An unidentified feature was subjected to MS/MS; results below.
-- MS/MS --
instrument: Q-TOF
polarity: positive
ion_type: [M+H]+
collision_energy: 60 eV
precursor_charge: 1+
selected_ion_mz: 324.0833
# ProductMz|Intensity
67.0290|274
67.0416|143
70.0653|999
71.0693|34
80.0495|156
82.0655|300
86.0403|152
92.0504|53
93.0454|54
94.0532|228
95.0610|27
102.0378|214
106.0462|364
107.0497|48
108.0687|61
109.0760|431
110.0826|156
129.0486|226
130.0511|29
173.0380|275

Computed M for [M+H]+: 324.0833 - 1.0073 = 323.0760
Formula: C11H15F2N3O4S, +2.8 ppm, RDBE 5 (one of 74 candidates at 10 ppm).
Assigned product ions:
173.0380 C6H9N2O2S+, loss of C5H7F2NO2
109.0760 C6H9N2+, loss of C5H7F2NO4S
106.0462 C4H6F2N+, loss of C7H10N2O4S
70.0653 C4H8N+, loss of C7H8F2N2O4S; pyrrolinium (proline/pyrrolidine immonium)
67.0290 C3H3N2+, loss of C8H13F2NO4S
Substructure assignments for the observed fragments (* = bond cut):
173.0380 *S(=O)(=O)c1c[nH]c(C(C)C)n1
109.0760 *c1c[nH]c(C(C)C)n1
106.0462 *C1CC(F)(F)CN1*
67.0290 *c1c[nH]c(*)n1
Verdict: CC(C)c1nc(S(=O)(=O)N2CC(F)(F)CC2C(=O)O)c[nH]1 (formula C11H15F2N3O4S).
